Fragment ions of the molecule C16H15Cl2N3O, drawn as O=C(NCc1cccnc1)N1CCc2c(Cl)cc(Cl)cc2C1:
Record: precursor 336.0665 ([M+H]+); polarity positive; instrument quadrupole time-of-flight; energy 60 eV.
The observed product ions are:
mz,intensity
193.029,3
150.023,4
149.017,2
135.056,99
115.055,4
93.058,100
92.050,9
Ion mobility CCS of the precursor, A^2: 177.8
